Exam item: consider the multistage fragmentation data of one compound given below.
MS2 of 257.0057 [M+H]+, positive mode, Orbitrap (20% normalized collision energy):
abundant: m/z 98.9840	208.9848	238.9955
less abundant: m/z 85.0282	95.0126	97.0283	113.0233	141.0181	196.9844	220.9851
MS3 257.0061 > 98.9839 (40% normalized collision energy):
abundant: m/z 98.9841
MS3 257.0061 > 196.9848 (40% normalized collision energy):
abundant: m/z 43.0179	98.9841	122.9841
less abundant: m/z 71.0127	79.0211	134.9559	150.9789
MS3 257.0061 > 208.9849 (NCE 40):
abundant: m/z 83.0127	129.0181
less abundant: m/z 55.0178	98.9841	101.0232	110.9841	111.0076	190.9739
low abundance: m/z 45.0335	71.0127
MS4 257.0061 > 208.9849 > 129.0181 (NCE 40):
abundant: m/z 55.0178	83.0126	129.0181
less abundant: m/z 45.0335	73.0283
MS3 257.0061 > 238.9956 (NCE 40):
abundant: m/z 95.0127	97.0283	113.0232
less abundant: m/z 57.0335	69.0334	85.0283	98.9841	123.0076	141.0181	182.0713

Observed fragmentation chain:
C6H10O9P+ -(C6H6O5)-> H4O4P+
C6H10O9P+ -(C2H4O2)-> C4H6O7P+
C6H10O9P+ -(CH4O2)-> C5H6O7P+ -(HO3P)-> C5H5O4+
C6H10O9P+ -(H2O)-> C6H8O8P+
Question: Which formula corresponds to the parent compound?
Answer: C6H9O9P
Question: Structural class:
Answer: Organoheterocyclic compounds > Dihydrofurans > Furanones
Question: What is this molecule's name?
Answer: L-Ascorbic acid 2-phosphate
Question: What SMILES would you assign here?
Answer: O=C1OC(C(O)CO)C(O)=C1OP(=O)(O)O
